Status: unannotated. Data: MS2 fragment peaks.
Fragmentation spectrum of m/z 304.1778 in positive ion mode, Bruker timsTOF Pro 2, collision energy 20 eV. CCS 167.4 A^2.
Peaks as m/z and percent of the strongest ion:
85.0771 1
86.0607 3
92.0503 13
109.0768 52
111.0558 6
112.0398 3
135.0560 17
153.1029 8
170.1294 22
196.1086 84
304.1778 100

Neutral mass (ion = [M+H]+): 304.1778 - 1.0073 = 303.1705 Da.
Formula: C15H21N5O2, +3.3 ppm, RDBE 8 (one of 16 candidates at 10 ppm).
Which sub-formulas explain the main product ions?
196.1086 C9H14N3O2+, loss of C6H8N2
170.1294 C8H16N3O+, loss of C7H6N2O
153.1029 C8H13N2O+, loss of C7H9N3O
135.0560 C7H7N2O+, loss of C8H15N3O
111.0558 C5H7N2O+, loss of C10H15N3O
109.0768 C6H9N2+, loss of C9H13N3O2
92.0503 C6H6N+, loss of C9H16N4O2
86.0607 C4H8NO+, loss of C11H14N4O
Conclusion: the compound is CC(C)c1noc(CCCNC(=O)NCc2cccnc2)n1, formula C15H21N5O2.
